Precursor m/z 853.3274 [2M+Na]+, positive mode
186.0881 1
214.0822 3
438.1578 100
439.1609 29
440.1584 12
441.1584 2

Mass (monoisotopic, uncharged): 415.1678. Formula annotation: C20H25N5O3S. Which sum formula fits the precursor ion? C40H50N10NaO6S2+. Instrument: Bruker timsTOF Pro 2. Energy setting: 60 eV. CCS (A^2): 286.4.
